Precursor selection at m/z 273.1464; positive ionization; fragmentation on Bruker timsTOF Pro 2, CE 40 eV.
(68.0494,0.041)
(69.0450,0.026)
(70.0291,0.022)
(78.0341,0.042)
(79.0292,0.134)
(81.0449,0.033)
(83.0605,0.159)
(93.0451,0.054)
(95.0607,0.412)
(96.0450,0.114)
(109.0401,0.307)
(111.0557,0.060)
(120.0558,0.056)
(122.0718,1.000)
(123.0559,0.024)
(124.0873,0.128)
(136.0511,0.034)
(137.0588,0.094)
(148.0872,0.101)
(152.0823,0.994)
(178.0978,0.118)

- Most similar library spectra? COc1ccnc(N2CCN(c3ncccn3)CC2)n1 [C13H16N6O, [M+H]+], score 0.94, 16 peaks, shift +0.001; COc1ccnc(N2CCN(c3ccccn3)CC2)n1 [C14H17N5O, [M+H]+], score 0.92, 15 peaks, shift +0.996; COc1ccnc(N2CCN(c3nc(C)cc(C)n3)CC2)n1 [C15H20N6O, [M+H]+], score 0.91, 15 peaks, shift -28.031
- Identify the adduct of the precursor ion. [M+H]+
- Molecular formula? C13H16N6O
- Major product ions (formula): 178.0978 C9H12N3O+; 152.0823 C7H10N3O+; 148.0872 C8H10N3+; 124.0873 C6H10N3+; 122.0718 C6H8N3+; 109.0401 C5H5N2O+; 83.0605 C4H7N2+; 79.0292 C4H3N2+
- Groups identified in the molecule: methoxy; piperazine; pyrimidine
- SMILES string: COc1ccnc(N2CCN(c3cnccn3)CC2)n1
